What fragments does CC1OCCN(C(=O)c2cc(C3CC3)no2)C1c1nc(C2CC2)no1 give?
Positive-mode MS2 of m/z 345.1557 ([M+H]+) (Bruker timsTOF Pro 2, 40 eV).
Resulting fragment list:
strong (>30%): 136.0397 [C7H6NO2+]
medium (5-30%): 108.0447 [C6H6NO+] 235.1083 [C12H15N2O3+] 172.0763 100.0756 [C5H10NO+] 126.0551 [C6H8NO2+] 152.0713 [C8H10NO2+] 82.0653 [C5H8N+] 80.0495 [C5H6N+] 98.0602 [C5H8NO+]
weak (<5%): 207.1133 [C11H15N2O2+] 84.0445 [C4H6NO+] 144.0810 99.0675 179.0842 117.0699 110.0601 [C6H8NO+] 128.0708 [C6H10NO2+]
CCS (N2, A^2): 186.6
